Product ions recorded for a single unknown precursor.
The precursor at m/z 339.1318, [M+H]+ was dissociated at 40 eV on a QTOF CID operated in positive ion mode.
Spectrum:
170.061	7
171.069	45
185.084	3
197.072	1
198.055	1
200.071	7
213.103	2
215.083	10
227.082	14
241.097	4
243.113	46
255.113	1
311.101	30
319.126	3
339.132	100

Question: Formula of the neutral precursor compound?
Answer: C17H17F3N2O2
Question: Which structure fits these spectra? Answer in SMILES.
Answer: CCN(CCC(F)(F)F)C(=O)c1cccc(Oc2ccncc2)c1
